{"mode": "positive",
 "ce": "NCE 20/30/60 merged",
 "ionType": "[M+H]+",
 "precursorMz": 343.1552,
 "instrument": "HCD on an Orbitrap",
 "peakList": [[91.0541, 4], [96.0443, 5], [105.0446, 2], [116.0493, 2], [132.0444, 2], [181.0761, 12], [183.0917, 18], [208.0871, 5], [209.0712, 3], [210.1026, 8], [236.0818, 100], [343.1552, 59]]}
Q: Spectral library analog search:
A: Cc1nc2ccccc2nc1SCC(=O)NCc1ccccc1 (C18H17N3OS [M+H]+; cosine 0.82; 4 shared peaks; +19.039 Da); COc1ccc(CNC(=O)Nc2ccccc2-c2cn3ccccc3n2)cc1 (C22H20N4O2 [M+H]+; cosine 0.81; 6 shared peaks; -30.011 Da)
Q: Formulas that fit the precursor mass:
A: C17H23FO6 (+0.2 ppm), C21H18N4O (-0.4 ppm), C15H23ClF4N2 (-1.9 ppm), C11H27N4O4PS (-3.3 ppm); 28 CHNOPSFCl formulas within 5 ppm
Q: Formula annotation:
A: C21H18N4O
Q: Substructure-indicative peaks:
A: 91.0541 = benzyl/tropylium
Q: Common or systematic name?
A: 1-BENZYL-3-{2-PHENYLIMIDAZO[1,2-A]PYRIDIN-3-YL}UREA
Q: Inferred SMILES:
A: O=C(NCc1ccccc1)Nc1c(-c2ccccc2)nc2ccccn12
